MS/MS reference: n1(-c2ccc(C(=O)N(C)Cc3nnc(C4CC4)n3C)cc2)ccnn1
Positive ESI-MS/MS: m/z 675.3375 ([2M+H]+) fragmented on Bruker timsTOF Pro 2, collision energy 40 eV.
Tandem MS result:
(136.0869 : 7) C7H10N3+; (144.0454 : 24) C9H6NO+; (310.1654 : 10); (338.1731 : 100) C17H20N7O+
